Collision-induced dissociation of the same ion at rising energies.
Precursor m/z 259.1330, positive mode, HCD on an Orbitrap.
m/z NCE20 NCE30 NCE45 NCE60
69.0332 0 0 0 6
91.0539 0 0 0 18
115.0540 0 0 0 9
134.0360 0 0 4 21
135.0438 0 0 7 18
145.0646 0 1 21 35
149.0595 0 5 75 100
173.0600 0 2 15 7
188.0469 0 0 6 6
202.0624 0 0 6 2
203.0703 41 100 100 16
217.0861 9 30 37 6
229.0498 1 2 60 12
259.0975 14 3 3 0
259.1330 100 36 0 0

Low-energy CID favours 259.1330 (C16H19O3+), whereas high-energy CID favours 149.0595 (C9H9O2+).
Which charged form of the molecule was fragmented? [M+H]+
Major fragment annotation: 217.0861 C13H13O3+; 173.0600 C11H9O2+; 149.0595 C9H9O2+; 145.0646 C10H9O+
Q: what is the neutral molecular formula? C16H18O3
Translate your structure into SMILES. C=CC(C)(C)c1c(OC)oc2cccc(C)c2c1=O
